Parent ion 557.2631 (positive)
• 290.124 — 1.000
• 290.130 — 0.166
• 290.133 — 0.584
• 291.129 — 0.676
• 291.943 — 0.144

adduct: [2M+Na]+
formula: C16H17N3O
precursor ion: C32H34N6NaO2+
instrument: Bruker timsTOF Pro 2
collision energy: 40 eV
ccs: 237.1
